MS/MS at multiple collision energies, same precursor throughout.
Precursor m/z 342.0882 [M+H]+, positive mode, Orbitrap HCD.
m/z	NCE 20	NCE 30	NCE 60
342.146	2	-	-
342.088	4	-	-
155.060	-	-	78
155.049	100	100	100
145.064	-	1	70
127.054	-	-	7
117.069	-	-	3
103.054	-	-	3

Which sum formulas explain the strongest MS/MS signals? 155.049 C11H7O+
What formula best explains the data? C19H16ClNO3
Putative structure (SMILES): Clc1cc(NC(=O)c2cccc3ccccc23)c(OC)cc1OC
